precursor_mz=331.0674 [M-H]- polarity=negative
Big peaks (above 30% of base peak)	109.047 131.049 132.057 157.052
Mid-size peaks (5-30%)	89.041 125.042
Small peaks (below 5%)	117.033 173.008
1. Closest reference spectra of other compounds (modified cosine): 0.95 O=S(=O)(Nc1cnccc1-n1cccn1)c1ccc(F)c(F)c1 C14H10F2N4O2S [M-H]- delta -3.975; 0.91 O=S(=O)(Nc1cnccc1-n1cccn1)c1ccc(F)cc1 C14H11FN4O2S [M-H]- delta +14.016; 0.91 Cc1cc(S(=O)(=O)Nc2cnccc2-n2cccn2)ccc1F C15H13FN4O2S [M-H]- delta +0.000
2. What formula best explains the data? C15H13FN4O2S
3. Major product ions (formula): 157.052 C8H5N4-, 109.047 C7H6F-
4. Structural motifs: sulfonamide, benzene ring, pyridine, pyrazole, aryl fluoride
5. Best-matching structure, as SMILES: Cc1ccc(S(=O)(=O)Nc2cnccc2-n2cccn2)cc1F
6. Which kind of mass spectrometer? Bruker timsTOF Pro 2
7. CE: 60 eV
8. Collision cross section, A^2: 171.1
